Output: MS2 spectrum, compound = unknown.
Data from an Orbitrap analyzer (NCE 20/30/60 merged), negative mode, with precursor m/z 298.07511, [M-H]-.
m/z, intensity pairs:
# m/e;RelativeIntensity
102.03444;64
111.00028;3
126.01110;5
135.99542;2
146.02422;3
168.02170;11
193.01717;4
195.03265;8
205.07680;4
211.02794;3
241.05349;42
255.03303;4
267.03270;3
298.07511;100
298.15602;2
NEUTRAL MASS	299.0825
PRECURSOR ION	C16H13ClN3O-
FRAGMENTS	241.05349 C14H10ClN2-, 195.03265 C9H8ClN2O-, 168.02170 C8H7ClNO-, 126.01110 C6H5ClN-, 102.03444 C7H4N-
FORMULA	C16H14ClN3O
RDBE	11
GROUPS	amide; aniline nitrogen; nitrile; benzene ring; aryl chloride
SMILES	CNC(=O)c1cc(Cl)ccc1NCc1ccc(C#N)cc1
